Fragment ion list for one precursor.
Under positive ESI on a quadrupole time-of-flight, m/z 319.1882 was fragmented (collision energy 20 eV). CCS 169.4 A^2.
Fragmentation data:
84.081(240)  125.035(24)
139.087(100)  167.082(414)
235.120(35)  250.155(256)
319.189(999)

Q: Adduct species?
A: [M+H]+
Q: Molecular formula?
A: C15H22N6O2
Q: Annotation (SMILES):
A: CCCc1noc(CCC(=O)N2CCCC(n3cncn3)C2)n1
